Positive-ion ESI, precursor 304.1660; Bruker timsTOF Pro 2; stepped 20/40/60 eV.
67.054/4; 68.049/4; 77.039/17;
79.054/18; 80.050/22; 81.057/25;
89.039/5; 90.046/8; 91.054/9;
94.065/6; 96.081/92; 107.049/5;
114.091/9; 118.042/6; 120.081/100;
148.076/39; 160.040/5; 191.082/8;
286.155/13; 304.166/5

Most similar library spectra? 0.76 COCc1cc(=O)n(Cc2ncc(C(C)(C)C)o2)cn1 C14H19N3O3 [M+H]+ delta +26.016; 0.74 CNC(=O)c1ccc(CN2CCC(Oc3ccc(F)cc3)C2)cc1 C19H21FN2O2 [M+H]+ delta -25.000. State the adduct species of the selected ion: [M+H]+. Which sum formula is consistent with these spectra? C16H21N3O3. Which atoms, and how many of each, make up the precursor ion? C16H22N3O3+. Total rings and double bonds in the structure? 8. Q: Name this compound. 3-cyclopropyl-3-hydroxy-N-{[4-(methylcarbamoyl)phenyl]methyl}azetidine-1-carboxamide. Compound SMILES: CNC(=O)c1ccc(CNC(=O)N2CC(O)(C3CC3)C2)cc1.
